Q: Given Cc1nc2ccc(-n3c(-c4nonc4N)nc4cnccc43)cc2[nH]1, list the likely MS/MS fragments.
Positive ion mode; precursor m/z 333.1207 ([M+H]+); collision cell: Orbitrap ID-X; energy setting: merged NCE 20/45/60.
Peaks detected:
131.0605 0.04 "C8H7N2+" / 180.0560 0.03 / 221.0827 0.04 / 234.0778 0.03 "C13H8N5+" / 247.0856 0.03 / 248.0934 0.05 "C14H10N5+" / 261.1012 0.12 / 273.0890 0.18 / 274.0968 0.24 / 275.1044 1.00 / 291.0995 0.27 / 333.1207 0.86 "C16H13N8O+"
